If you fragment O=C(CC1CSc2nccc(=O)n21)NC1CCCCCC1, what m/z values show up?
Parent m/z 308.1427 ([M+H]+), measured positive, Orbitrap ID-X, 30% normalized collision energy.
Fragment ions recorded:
84.044 30 C4H6NO+
167.027 11 C7H7N2OS+
180.138 55 C11H18NO+
195.022 100 C8H7N2O2S+
308.142 9 C15H22N3O2S+
